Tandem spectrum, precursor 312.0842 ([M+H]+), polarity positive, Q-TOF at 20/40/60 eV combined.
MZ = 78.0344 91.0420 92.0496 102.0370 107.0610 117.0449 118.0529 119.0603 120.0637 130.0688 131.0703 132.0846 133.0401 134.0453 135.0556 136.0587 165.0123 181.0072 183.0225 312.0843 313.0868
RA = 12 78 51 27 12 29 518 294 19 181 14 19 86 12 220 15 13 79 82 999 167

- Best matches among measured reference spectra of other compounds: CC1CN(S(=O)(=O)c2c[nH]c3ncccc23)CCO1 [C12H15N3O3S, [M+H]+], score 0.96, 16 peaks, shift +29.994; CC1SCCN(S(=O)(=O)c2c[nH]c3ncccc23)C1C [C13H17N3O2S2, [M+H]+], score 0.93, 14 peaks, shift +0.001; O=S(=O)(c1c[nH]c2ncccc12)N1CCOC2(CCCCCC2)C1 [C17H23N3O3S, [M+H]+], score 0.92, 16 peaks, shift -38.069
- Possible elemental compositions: C13H17N3O2S2 (+2.3 ppm), C12H19ClFNO3S (+3.5 ppm), C7H17ClF3N5OS (-8.1 ppm), C11H8F3N7O (+8.6 ppm); 58 CHNOPSFCl formulas within 10 ppm
- What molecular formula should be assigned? C13H17N3O2S2
- Report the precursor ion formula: C13H18N3O2S2+
- Formula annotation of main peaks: 130.0688 C6H12NS+; 119.0603 C7H7N2+; 118.0529 C7H6N2+
- SMILES: CC1(C)CN(S(=O)(=O)c2c[nH]c3ncccc23)CCS1
- Name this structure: 2,2-dimethyl-4-{1H-pyrrolo[2,3-b]pyridine-3-sulfonyl}thiomorpholine
